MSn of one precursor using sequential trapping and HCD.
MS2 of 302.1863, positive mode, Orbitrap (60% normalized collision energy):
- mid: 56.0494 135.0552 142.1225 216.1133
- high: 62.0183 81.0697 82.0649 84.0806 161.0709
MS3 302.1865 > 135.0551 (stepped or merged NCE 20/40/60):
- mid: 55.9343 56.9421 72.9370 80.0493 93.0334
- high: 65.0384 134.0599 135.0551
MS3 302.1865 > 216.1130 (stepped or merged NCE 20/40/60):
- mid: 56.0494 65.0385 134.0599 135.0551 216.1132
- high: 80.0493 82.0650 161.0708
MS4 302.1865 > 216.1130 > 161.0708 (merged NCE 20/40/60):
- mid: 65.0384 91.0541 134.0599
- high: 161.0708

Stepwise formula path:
C17H24N3O2+ -(C10H17NO)-> C7H7N2O+
C17H24N3O2+ -(C5H10O)-> C12H14N3O+ -(C3H5N)-> C9H9N2O+
ADDUCT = [M+H]+
FORMULA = C17H23N3O2
SMILES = c1ccc2oc(N3CCN(CC4CCCOC4)CC3)nc2c1
